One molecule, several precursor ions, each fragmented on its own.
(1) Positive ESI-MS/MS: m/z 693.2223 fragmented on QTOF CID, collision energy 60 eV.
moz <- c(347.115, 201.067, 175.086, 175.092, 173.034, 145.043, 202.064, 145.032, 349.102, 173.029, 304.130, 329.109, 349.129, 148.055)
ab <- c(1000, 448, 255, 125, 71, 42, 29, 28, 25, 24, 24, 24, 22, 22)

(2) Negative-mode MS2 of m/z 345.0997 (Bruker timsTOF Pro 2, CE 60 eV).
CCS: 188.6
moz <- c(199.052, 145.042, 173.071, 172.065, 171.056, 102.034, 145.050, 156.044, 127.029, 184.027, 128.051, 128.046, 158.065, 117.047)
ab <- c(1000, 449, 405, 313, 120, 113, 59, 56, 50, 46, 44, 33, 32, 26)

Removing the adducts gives 346.1075 from 693.2223 as [2M+H]+; 346.1070 from 345.0997 as [M-H]-.
{"formula": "C19H14N4O3", "fragments": "from the [2M+H]+ precursor, 347.115 C19H15N4O3+, 201.067 C11H9N2O2+, 175.086 C10H11N2O+, 173.034 C9H5N2O2+", "smiles": "Cc1cc(O)c2cc(NC(=O)c3n[nH]c(=O)c4ccccc34)ccc2n1", "name": "N-(4-hydroxy-2-methylquinolin-6-yl)-4-oxo-3,4-dihydrophthalazine-1-carboxamide"}
